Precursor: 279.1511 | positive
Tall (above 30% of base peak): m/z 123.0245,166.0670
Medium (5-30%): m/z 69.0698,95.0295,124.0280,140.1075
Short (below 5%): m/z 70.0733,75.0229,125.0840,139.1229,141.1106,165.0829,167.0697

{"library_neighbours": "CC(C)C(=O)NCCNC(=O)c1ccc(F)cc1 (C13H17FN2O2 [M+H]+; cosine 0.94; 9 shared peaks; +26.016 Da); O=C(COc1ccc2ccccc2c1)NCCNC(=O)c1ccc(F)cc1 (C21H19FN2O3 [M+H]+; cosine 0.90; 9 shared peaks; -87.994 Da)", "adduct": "[M+H]+", "neutral_mass": "278.1431", "formula": "C15H19FN2O2", "rdbe": "7", "smiles": "C=CC(C)(C)C(=O)NCCNC(=O)c1ccc(F)cc1", "instrument": "Bruker timsTOF Pro 2", "collision_energy": "40 eV", "ccs": "167.9"}
